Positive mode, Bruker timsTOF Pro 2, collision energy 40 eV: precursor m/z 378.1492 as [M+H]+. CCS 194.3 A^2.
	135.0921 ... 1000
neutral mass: 377.1409
formula: C18H23N3O4S
fragments: 135.0921 C8H11N2+
smiles: CN(Cc1cn2c(n1)CCCC2)S(=O)(=O)c1ccc2c(c1)OCCCO2
